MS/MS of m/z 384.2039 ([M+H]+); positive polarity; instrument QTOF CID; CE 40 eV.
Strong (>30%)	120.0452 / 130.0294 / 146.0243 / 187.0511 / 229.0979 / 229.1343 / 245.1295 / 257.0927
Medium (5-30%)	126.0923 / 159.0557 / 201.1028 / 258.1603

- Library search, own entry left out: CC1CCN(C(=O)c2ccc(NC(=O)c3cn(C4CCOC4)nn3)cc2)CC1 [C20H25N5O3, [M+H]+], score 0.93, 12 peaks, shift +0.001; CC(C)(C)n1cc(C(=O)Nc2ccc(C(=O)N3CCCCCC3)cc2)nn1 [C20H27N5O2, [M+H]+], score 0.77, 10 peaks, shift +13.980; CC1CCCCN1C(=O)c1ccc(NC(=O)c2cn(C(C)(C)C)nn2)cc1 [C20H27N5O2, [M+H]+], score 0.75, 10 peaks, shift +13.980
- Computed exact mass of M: 383.1957
- Formula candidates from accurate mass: C20H25N5O3 (+2.3 ppm), C15H25F4N5O2 (+5.7 ppm), C20H30FNO3S (+9.3 ppm); 54 CHNOPSFCl formulas within 10 ppm
- Anyone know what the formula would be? C20H25N5O3
- Elemental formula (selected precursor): C20H26N5O3+
- Assign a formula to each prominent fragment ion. 245.1295 C14H17N2O2+, 229.1343 C14H17N2O+, 130.0294 C8H4NO+
- Going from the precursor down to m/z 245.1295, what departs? C6H9N3O
- Which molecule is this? N-[4-(azepane-1-carbonyl)phenyl]-1-(oxolan-3-yl)-1H-1,2,3-triazole-4-carboxamide
- Proposed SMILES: O=C(Nc1ccc(C(=O)N2CCCCCC2)cc1)c1cn(C2CCOC2)nn1
